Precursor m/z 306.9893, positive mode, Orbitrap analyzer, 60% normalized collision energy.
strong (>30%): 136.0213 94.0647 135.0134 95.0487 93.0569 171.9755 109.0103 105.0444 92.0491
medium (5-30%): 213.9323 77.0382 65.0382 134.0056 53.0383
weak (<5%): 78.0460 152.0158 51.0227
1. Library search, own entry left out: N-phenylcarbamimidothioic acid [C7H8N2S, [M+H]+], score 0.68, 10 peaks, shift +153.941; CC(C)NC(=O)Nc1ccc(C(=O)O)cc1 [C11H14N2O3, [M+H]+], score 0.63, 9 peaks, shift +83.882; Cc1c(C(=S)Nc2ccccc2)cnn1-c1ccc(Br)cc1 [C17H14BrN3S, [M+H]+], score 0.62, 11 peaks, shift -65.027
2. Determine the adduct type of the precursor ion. [M+H]+
3. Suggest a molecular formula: C13H11BrN2S
4. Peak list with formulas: 171.9755 C6H7BrN+, 136.0213 C7H6NS+, 135.0134 C7H5NS+, 94.0647 C6H8N+, 93.0569 C6H7N+
5. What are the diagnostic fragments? 77.0382 = phenyl
6. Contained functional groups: aniline nitrogen, benzene ring, aryl bromide
7. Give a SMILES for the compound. c1ccc(NC(=S)Nc2ccccc2)c(Br)c1
